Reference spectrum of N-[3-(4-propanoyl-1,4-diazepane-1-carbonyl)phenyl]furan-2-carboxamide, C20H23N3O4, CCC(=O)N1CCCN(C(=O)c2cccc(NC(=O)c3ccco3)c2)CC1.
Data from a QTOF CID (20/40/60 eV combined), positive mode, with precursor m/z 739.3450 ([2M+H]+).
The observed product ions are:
 Peak m/z  Relative       Ion
   95.013         2   C5H3O2+
  186.055         2 C11H8NO2+
  214.051        16 C12H8NO3+
  314.150        18 C17H20N3O3+
  370.176       100 C20H24N3O4+
